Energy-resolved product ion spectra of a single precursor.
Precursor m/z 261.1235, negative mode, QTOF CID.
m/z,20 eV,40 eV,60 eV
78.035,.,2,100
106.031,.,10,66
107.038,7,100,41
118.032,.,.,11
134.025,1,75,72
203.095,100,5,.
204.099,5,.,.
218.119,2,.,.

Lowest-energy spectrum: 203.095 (C12H13NO2-) on top. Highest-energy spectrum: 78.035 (C5H4N-) on top.
What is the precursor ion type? [M-H]-. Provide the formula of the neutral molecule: C14H18N2O3. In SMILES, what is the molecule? CC1(C)CC1C(=O)Nc1ccc(OCC(N)=O)cc1.
